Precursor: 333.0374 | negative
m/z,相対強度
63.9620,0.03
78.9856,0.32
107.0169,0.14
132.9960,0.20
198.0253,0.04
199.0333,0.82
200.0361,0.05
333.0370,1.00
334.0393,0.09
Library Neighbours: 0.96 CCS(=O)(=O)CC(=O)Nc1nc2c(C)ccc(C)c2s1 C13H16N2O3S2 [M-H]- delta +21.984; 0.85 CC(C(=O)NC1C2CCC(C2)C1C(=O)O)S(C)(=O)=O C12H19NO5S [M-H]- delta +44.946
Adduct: [M-H]-
Candidate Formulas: C15H14N2O3S2 (+0.3 ppm), C23H10OS (-1.7 ppm), C15H11FN2O4S (+6.9 ppm), C10H12FN4O6P (-9.5 ppm); 112 CHNOPSFCl formulas within 10 ppm
Formula: C15H14N2O3S2
Fragments: 199.0333 C11H7N2S-, 132.9960 C4H5O3S-, 78.9856 CH3O2S-
Groups: amide; sulfone; benzene ring; thiazole
Smiles: CCS(=O)(=O)CC(=O)Nc1nc2c(ccc3ccccc32)s1
Instrument: Bruker timsTOF Pro 2
Collision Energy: stepped 20/40/60 eV
Ccs: 176.4
